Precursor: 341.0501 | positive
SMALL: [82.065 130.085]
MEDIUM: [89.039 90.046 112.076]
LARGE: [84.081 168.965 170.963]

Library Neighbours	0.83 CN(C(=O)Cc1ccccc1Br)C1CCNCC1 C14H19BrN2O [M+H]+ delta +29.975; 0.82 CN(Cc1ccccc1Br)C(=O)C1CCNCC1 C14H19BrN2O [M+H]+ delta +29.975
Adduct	[M+H]+
Formula	C14H17BrN2O3
Fragments	168.965 C7H6Br+, 112.076 C6H10NO+, 90.046 C7H6+, 89.039 C7H5+, 84.081 C5H10N+
Rdbe	7
Groups	carboxylic acid; urea; benzene ring; piperidine; aryl bromide
Smiles	O=C(O)C1CCCN(C(=O)NCc2ccccc2Br)C1
Name	(3S)-1-{[(2-bromophenyl)methyl]carbamoyl}piperidine-3-carboxylic acid
Instrument	Bruker timsTOF Pro 2
Collision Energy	60 eV
Ccs	164.6
